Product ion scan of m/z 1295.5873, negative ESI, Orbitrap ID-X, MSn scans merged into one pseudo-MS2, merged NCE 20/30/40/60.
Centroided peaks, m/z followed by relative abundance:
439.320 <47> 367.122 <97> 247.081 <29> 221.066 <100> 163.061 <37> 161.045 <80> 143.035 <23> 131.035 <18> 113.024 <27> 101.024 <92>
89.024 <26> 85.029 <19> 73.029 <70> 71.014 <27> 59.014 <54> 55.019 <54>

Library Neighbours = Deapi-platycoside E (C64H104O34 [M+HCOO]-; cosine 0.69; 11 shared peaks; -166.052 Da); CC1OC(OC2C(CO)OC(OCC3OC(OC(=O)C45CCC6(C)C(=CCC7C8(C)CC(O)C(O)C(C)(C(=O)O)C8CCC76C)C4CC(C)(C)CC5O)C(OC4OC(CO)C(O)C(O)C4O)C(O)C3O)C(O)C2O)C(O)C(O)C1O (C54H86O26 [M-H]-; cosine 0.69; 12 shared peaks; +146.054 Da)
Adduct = [M-H]-
Formula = C60H96O30
Fragments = 367.122 C14H23O11-, 221.066 C8H13O7-, 161.045 C6H9O5-, 101.024 C4H5O3-, 73.029 C3H5O2-
Groups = carboxylic acid, ester, alcohol, glycoside
Smiles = CC1OC(OC2C(CO)OC(OCC3OC(OC(=O)C45CCC(C)(C)CC4C4=CCC6C7(C)CC(O)C(OC8OC(CO)C(O)C(O)C8O)C(C)(C(=O)O)C7CCC6(C)C4(C)CC5)C(OC4OC(CO)C(O)C(O)C4O)C(O)C3O)C(O)C2O)C(O)C(O)C1O
